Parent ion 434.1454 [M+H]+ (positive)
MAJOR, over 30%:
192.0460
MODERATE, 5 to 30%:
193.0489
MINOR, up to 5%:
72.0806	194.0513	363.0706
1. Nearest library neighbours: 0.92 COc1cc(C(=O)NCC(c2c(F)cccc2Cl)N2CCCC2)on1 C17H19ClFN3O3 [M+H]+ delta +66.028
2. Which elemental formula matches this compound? C22H22ClF2N3O2
3. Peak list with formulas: 192.0460 C10H7FNO2+
4. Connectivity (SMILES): c1ccc(Cl)c(C(CNC(=O)c2cc3c(cc2F)NC(=O)CC3)N2CCCC2)c1F
5. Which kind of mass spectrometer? Bruker timsTOF Pro 2
6. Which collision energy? 40 eV
7. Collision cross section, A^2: 202.9
